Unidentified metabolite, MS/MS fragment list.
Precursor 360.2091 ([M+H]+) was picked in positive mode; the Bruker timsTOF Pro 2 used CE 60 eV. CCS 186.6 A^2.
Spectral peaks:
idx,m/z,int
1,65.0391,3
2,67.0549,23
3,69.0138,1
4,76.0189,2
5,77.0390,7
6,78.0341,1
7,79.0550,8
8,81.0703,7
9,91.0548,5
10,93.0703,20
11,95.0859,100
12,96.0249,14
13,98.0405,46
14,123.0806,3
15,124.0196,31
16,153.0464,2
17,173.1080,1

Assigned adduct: [M+H]+. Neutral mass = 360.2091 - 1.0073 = 359.2018 Da.
Even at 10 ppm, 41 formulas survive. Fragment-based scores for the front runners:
C17H27F2N3O3 -0.6 ppm, 100%
C18H31FNO3P -2.0 ppm, 100%
C20H26FN3O2 +2.6 ppm, 100%
C15H27ClFN7 +4.9 ppm, 100%
C13H23F2N9O +6.9 ppm, 100%
Tied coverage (C20H26FN3O2 / C17H27F2N3O3). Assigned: C20H26FN3O2 | +2.6 ppm | RDBE 9
How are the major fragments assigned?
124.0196 C6H3FNO+, loss of C14H24N2O
98.0405 C5H5FN+, loss of C15H22N2O2
96.0249 C5H3FN+, loss of C15H24N2O2
95.0859 C7H11+, loss of C13H16FN3O2
93.0703 C7H9+, loss of C13H18FN3O2
81.0703 C6H9+, loss of C14H18FN3O2
67.0549 C5H7+, loss of C15H20FN3O2
Product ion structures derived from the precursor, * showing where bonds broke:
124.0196 *C(=O)c1ccncc1F
98.0405 *c1ccncc1F
96.0249 *c1ccncc1F
95.0859 *C12CCCCC1C2
Record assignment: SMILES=C1CN(C(=O)c2ccncc2F)C(C)CC1NC(=O)C12CCCCC1C2; formula=C20H26FN3O2
